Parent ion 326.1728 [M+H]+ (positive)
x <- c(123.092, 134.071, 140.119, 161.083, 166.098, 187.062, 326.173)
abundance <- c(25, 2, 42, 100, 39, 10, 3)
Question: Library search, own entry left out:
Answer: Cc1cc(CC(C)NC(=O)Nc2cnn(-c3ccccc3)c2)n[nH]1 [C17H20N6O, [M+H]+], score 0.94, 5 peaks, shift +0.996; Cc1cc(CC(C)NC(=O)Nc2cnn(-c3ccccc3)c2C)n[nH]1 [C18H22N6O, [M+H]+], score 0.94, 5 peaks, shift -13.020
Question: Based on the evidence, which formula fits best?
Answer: C16H19N7O
Question: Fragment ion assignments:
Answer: 187.062 C9H7N4O+, 166.098 C8H12N3O+, 161.083 C8H9N4+, 140.119 C7H14N3+, 123.092 C7H11N2+
Question: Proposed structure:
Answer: Cc1cc(CC(C)NC(=O)Nc2cnn(-c3ccccn3)c2)n[nH]1
Question: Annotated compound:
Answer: 3-[1-(5-methyl-1H-pyrazol-3-yl)propan-2-yl]-1-[1-(pyridin-2-yl)-1H-pyrazol-4-yl]urea
Question: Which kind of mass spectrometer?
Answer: Bruker timsTOF Pro 2
Question: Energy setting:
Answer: 20 eV
Question: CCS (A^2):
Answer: 182.6
